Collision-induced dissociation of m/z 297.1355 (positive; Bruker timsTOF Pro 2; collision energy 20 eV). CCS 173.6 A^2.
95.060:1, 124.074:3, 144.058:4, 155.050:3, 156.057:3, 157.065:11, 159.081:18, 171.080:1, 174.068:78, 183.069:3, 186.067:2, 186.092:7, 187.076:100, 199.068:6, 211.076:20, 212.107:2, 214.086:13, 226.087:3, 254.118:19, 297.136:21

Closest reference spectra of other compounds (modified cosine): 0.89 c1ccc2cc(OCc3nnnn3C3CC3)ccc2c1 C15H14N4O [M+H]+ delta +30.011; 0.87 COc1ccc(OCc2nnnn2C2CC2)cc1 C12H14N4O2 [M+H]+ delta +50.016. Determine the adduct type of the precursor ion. [M+H]+. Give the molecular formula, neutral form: C16H16N4O2. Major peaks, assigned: 187.076 C12H11O2+; 159.081 C11H11O+; 157.065 C11H9O+. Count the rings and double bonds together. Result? 11. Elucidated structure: c1cc(OCc2nnnn2C2CC2)cc2cc(OC)ccc12.
